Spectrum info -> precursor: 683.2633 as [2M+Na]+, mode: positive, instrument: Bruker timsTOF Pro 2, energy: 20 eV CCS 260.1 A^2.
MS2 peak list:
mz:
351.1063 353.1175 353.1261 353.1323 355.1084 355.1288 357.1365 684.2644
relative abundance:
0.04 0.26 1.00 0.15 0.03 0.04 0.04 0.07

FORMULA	C13H22N4O4S
PRECURSOR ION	C26H44N8NaO8S2+
